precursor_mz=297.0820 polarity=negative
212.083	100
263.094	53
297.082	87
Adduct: [M-H]-
Formula: C15H14N4OS
Precursor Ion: C15H13N4OS-
Fragments: 212.083 C12H10N3O-
Smiles: O=C(Nc1cc(CCc2ccccc2)n[nH]1)c1cscn1
Instrument: Bruker timsTOF Pro 2
Collision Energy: 20 eV
Ccs: 178.2
